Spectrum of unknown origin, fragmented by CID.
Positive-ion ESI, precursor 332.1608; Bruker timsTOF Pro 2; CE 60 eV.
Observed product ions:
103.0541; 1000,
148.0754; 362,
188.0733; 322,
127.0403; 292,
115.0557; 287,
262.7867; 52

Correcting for [M+H]+, the parent compound comes out at 332.1608 - 1.0073 = 331.1535 Da.
Exam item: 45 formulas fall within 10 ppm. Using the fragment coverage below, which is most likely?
C17H21N3O4 +1.0 ppm, 98%
C10H21N9O2S -1.1 ppm, 98%
C10H18FN9O3 +5.6 ppm, 98%
Fragment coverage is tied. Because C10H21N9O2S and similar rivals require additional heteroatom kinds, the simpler C17H21N3O4 is chosen (+1.0 ppm; RDBE 9).
Fragment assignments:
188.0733 C11H10NO2+, loss of C6H12N2O2
115.0557 C9H7+, loss of C8H15N3O4
103.0541 C8H7+, loss of C9H15N3O4
Which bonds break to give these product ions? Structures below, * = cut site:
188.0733 *CC(=O)Nc1cccc(CCC(*)=O)c1
103.0541 *CCc1cccc(*)c1
Match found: C17H21N3O4 / CC(C)c1noc(CCC(=O)Nc2cccc(CCC(=O)O)c2)n1
